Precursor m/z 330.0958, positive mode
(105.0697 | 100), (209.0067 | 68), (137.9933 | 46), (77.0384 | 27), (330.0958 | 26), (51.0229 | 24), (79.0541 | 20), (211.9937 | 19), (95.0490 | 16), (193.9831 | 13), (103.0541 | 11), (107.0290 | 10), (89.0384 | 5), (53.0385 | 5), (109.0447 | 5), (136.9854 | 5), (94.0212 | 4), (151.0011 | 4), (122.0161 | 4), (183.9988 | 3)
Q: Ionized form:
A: [M+H]+
Q: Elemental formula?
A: C18H16FNO2S
Q: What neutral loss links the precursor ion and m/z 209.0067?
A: C8H11N
Q: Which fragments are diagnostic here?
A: 109.0447 = fluorobenzyl, 77.0384 = phenyl
Q: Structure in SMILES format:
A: COc1c(C(=O)NCc2ccccc2C)sc2cccc(F)c12
Q: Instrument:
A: Orbitrap ID-X, MSn scans merged into one pseudo-MS2
Q: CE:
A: NCE 20/30/40/60 merged
